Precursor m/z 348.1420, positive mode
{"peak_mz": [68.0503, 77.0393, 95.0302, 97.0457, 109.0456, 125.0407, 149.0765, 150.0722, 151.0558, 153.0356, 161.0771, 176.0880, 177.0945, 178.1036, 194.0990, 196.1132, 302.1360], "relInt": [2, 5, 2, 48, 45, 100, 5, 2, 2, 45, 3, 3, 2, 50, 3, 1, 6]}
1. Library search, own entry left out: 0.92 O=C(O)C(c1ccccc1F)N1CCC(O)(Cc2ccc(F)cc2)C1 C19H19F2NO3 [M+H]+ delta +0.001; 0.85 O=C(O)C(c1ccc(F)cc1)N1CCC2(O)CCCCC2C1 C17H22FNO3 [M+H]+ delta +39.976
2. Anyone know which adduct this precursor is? [M+H]+
3. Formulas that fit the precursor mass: C8H23Cl2N9O2 (-1.3 ppm), C19H19F2NO3 (+4.1 ppm), C14H28ClF2NS2 (+7.9 ppm); 67 CHNOPSFCl formulas within 10 ppm
4. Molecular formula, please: C19H19F2NO3
5. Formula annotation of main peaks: 302.1360 C18H18F2NO+, 149.0765 C10H10F+
6. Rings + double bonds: 10
7. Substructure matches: carboxylic acid, alcohol, tertiary amine, benzene ring, pyrrolidine, aryl fluoride
8. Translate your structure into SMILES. OC1(Cc2ccc(F)cc2)CCN(C(C(=O)O)c2ccc(F)cc2)C1
9. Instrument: Bruker timsTOF Pro 2
10. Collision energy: 40 eV
